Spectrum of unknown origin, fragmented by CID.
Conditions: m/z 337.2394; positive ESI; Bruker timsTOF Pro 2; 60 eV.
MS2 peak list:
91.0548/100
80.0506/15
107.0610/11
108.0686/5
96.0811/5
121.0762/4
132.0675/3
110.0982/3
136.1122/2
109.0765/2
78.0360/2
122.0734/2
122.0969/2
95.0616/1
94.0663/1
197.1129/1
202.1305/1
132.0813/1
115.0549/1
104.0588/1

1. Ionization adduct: [M+H]+
2. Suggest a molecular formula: C21H28N4
3. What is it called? 4-[(1-benzyl-decahydro-1,6-naphthyridin-6-yl)methyl]pyridin-2-amine
4. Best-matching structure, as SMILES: Nc1cc(CN2CCC3C(CCCN3Cc3ccccc3)C2)ccn1
